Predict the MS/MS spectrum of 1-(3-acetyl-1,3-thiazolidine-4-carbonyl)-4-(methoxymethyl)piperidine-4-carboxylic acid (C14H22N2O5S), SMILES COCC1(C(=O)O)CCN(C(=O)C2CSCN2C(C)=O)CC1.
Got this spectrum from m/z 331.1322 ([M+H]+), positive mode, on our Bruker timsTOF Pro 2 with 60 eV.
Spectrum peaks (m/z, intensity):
strong (>30%): 88.0220
medium (5-30%): 96.0803 89.0194
weak (<5%): 79.0527 156.1021 70.0672 128.1060 90.0186
